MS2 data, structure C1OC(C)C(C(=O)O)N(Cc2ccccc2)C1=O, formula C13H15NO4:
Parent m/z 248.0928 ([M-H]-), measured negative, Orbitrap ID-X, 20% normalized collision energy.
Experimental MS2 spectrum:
low (<5%): 41.9983 [CNO-] / 57.0343 [C3H5O-] / 59.0136 [C2H3O2-] / 81.0343 [C5H5O-] / 99.0449 [C5H7O2-] / 176.1077 [C11H14NO-] / 180.0775. mid (5-30%): 168.0815 [C12H10N-] / 186.0920 [C12H12NO-] / 248.0922 [C13H14NO4-]. high (>30%): 146.0972 [C10H12N-] / 204.1025 [C12H14NO2-].
